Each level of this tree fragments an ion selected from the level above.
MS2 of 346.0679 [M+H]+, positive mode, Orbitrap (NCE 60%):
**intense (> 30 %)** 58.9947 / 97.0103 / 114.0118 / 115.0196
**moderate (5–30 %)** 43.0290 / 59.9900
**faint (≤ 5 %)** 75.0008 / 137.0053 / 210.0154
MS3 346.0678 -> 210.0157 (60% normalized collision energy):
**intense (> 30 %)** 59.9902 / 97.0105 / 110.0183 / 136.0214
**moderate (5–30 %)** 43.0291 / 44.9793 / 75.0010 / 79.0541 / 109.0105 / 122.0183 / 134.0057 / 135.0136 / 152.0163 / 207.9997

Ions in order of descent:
C16H16N3O2S2+ -(C8H8O2)-> C8H8N3S2+
{"formula": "C16H15N3O2S2", "smiles": "Cc1ccc(OCc2nnc(NC(=O)Cc3cccs3)s2)cc1"}
